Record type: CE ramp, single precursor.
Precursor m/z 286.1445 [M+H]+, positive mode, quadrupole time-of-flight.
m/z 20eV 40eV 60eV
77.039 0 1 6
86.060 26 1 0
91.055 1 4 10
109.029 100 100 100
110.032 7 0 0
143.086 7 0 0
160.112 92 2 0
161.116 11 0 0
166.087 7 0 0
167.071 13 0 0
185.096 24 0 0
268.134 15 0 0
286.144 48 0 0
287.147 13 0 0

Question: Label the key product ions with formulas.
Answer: 268.134 C17H18NO2+; 167.071 C9H11O3+; 160.112 C11H14N+; 109.029 C6H5O2+; 91.055 C7H7+; 86.060 C4H8NO+
Question: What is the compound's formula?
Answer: C17H19NO3
Question: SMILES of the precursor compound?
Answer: Cc1ccc(C(=O)N2CC(C)OC(c3ccccc3)C2)o1
